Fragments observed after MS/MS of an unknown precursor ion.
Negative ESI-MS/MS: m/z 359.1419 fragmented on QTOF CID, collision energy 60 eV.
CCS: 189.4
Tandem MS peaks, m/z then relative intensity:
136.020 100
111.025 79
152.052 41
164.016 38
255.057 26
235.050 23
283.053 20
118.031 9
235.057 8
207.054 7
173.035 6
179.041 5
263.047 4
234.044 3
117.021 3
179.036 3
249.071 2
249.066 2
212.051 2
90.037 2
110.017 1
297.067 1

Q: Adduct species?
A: [M-H]-
Q: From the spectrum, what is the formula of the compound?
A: C19H21FN2O4
Q: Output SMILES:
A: CCOC(=O)Nc1cccc(C(=O)N(C)Cc2ccc(OC)c(F)c2)c1
